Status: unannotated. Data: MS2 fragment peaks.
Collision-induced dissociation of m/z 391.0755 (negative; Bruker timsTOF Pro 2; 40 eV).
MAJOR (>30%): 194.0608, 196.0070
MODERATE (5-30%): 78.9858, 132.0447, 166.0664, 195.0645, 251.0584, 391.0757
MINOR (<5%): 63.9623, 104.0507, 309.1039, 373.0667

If [M-H]- is correct, the neutral compound is 391.0755 + 1.0073 = 392.0828 Da.
Within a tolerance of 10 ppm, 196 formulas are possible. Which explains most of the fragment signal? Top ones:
C11H14F2N8O4S +0.3 ppm, 100%
C21H16N2O4S -0.8 ppm, 100%
C16H17ClN6O2S +1.4 ppm, 100%
C15H17N6O3PS +1.9 ppm, 100%
Result: C21H16N2O4S (-0.8 ppm, RDBE 15). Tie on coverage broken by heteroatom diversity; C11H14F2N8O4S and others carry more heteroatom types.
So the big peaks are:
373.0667 C21H13N2O3S-, loss of water (H2O)
196.0070 C8H6NO3S-, loss of C13H9NO
194.0608 C13H8NO-, loss of C8H7NO3S
166.0664 C12H8N-, loss of C9H7NO4S
78.9858 CH3O2S-, loss of C20H12N2O2
Suggested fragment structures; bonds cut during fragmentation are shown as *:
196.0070 *C(=O)Nc1ccccc1S(C)(=O)=O
194.0608 *c1cc(-c2ccco2)nc2ccccc12
78.9858 *S(C)(=O)=O
ID: CS(=O)(=O)c1ccccc1NC(=O)c1cc(-c2ccco2)nc2ccccc12  FORMULA: C21H16N2O4S
